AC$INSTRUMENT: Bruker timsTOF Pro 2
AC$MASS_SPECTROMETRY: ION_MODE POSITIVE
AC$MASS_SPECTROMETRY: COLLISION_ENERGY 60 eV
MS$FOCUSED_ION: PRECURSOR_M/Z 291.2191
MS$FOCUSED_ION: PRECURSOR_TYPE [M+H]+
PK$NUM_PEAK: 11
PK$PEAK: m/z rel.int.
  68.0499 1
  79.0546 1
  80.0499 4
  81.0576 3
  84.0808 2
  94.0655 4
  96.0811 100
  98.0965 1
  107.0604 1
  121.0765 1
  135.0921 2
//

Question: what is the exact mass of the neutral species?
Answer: 290.2107
Question: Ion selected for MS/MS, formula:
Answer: C16H27N4O+
Question: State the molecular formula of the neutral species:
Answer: C16H26N4O
Question: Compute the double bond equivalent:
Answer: 6
Question: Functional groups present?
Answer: amide; tertiary amine; piperidine; imidazole
Question: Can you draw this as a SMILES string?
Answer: O=C(CN1CCCCC1c1ncc[nH]1)NC1CCCCC1
